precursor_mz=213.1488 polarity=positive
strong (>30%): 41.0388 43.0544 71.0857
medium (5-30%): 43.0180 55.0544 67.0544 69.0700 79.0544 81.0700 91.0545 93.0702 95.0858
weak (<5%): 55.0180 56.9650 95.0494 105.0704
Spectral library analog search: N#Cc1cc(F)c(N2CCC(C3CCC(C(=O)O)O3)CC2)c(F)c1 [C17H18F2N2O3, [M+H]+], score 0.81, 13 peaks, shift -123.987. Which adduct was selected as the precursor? [M+H-H2O]+. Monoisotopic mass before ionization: 230.1518. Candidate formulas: C12H22O4 (+1.2 ppm), C13H18N4 (-4.6 ppm). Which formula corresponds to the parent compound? C12H22O4. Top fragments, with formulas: 71.0857 C5H11+; 67.0544 C5H7+; 55.0544 C4H7+; 43.0544 C3H7+; 41.0388 C3H5+. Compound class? Organoheterocyclic compounds / Oxolanes. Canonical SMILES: CCC(O)C(C)C1CCC(C(C)C(=O)O)O1. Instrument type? Orbitrap ID-X. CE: 60% (normalized).
